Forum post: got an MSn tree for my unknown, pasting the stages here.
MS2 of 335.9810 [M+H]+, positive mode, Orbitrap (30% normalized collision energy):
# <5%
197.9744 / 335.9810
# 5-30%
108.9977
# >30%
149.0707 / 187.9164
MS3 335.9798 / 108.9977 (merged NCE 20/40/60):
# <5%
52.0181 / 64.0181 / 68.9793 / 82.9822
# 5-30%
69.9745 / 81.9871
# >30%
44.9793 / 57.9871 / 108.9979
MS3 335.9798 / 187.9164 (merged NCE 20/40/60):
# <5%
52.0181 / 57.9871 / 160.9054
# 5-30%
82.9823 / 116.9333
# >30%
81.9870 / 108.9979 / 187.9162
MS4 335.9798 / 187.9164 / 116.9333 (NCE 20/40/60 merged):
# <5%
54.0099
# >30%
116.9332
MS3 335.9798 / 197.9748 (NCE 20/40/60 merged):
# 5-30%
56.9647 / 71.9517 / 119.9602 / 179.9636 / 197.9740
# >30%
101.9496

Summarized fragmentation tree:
C13H11BrN3OS+, minus C8H8BrN2O gives C5H3NS+
C13H11BrN3OS+, minus C8H8N2O gives C5H3BrNS+
Molecular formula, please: C13H10BrN3OS. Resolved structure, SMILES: Cc1cc(C)n(N=Cc2ccc(Br)s2)c(=O)c1C#N.
